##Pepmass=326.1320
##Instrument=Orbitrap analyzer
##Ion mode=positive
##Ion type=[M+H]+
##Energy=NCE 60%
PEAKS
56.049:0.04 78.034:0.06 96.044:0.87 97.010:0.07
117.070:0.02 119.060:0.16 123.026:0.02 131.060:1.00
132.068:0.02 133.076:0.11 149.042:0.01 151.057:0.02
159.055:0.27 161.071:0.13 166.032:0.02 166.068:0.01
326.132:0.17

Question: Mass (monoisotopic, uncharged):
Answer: 325.1249
Question: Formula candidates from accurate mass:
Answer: C18H19N3OS (-0.5 ppm), C12H22Cl2FN5 (+3.4 ppm), C20H20ClNO (+4.2 ppm); 22 CHNOPSFCl formulas within 5 ppm
Question: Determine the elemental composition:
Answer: C18H19N3OS
Question: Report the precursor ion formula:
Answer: C18H20N3OS+
Question: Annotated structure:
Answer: Cc1nc2ccccn2c1C(=O)N1CCC(c2cccs2)CC1
